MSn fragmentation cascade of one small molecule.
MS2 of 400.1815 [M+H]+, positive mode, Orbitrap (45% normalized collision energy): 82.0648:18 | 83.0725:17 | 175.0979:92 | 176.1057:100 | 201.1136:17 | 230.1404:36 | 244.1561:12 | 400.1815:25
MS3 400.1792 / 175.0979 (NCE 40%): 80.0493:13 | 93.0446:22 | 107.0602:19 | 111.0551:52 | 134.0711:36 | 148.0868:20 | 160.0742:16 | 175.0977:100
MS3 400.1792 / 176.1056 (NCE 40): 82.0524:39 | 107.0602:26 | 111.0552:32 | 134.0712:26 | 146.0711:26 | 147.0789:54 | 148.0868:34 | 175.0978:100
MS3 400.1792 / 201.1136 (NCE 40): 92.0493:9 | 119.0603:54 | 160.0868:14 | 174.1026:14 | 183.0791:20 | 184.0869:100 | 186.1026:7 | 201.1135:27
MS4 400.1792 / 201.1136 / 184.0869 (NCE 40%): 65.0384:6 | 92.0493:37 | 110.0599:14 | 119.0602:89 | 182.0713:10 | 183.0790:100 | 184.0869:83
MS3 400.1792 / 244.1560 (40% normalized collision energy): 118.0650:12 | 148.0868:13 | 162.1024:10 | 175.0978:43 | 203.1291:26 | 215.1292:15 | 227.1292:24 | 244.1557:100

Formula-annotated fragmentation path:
C20H26N5O2S+, minus C11H15NO2S gives C9H11N4+
C20H26N5O2S+, minus C11H14NO2S gives C9H12N4+
C20H26N5O2S+, minus C9H13NO2S gives C11H13N4+, minus H3N gives C11H10N3+
C20H26N5O2S+, minus C7H8O2S gives C13H18N5+
formula	C20H25N5O2S
smiles	Cc1cc(N2CCC(N(C)S(=O)(=O)Cc3ccccc3)C2)n2nc(C)cc2n1
